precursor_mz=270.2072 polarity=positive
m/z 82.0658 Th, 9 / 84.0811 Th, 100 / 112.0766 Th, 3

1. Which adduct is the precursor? [M+H]+
2. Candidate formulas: C15H27NO3 (+3.1 ppm), C13H24FN5 (-6.1 ppm), C8H24FN7O2 (+8.8 ppm)
3. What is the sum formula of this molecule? C15H27NO3
4. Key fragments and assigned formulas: 112.0766 C6H10NO+, 84.0811 C5H10N+, 82.0658 C5H8N+
5. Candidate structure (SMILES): CC(C)CC(=O)N1CCC(OCC2CCCO2)CC1
6. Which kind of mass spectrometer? Bruker timsTOF Pro 2
7. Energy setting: 60 eV
8. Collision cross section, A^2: 161.8
